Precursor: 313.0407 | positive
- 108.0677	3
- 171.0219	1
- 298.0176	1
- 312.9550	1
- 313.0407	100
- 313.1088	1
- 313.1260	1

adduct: [M+H]+
formula: C13H13ClN2O3S
smiles: COc1ccc(Cl)cc1S(=O)(=O)Nc1ccnc(C)c1
instrument: Orbitrap ID-X
collision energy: NCE 20%
